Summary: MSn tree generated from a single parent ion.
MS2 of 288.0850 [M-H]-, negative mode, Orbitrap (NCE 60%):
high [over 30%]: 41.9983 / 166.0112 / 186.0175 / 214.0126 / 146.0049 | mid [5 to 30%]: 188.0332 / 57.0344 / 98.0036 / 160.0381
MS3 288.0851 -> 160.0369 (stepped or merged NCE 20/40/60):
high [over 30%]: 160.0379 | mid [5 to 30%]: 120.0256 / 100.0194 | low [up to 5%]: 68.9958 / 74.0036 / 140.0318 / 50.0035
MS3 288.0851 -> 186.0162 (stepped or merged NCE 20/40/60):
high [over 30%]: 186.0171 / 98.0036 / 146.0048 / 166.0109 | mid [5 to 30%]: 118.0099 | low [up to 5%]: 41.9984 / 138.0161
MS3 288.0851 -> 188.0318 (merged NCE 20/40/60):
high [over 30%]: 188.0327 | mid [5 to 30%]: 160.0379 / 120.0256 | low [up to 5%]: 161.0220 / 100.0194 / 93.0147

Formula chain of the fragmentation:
C13H13F3NO3- -(C6H8O3)-> C7H5F3N-
formula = C13H14F3NO3
smiles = C(F)(F)(F)c1cc(C=O)cc(NC(=O)OC(C)(C)C)c1
